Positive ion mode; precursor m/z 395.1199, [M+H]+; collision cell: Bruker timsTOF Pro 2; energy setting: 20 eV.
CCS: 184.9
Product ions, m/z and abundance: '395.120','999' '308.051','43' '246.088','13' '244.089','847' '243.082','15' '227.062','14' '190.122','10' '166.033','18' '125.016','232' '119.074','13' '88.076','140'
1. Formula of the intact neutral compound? C19H23ClN2O3S
2. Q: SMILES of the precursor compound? O=S(=O)(Cc1cccc(Cl)c1)NCC(c1ccccc1)N1CCOCC1
